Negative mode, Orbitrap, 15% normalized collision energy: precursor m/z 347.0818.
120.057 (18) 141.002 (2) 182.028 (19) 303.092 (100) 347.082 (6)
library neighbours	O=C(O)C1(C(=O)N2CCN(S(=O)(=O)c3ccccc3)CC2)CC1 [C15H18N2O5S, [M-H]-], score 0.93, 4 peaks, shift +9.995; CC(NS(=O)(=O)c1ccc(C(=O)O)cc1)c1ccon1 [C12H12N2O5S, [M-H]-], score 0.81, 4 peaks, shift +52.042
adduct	[M-H]-
formula	C15H16N4O4S
fragments	303.092 C14H15N4O2S-; 182.028 C8H8NO2S-; 120.057 C6H6N3-
smiles	O=C(O)c1ccccc1S(=O)(=O)N1CCN(c2cnccn2)CC1
